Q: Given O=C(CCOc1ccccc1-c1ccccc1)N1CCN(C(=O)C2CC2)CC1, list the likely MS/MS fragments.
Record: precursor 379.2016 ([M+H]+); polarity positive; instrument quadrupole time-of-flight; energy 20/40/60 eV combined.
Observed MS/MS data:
strong (>30%): 379.2024 [C23H27N2O3+] 311.1759 [C19H23N2O2+] 209.1294 [C11H17N2O2+] 155.1188 [C8H15N2O+] 141.1029 [C7H13N2O+] 138.0920 [C8H12NO+] 87.0918 [C4H11N2+]
medium (5-30%): 225.0916 [C15H13O2+] 183.0811 [C13H11O+] 165.0707 [C13H9+] 155.0862 [C12H11+] 153.0705 [C12H9+] 113.0715 [C5H9N2O+] 70.0652 [C4H8N+] 69.0337 [C4H5O+]
weak (<5%): 197.0601
